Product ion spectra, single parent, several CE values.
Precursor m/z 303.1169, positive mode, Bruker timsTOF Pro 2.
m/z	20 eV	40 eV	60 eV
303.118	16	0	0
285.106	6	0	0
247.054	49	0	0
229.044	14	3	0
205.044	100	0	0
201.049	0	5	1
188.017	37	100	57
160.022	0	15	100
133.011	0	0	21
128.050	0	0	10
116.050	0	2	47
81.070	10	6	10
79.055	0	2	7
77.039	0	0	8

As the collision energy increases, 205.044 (C10H9N2OS+) gives way to 160.022 (C9H6NS+) as the dominant ion.
1. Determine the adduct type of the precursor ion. [M+H]+
2. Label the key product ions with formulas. 247.054 C12H11N2O2S+, 229.044 C12H9N2OS+, 205.044 C10H9N2OS+, 188.017 C10H6NOS+, 160.022 C9H6NS+, 81.070 C6H9+
3. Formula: C16H18N2O2S
4. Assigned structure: CC1(C)CC(NC(=O)c2csc(-c3ccccc3)n2)CO1
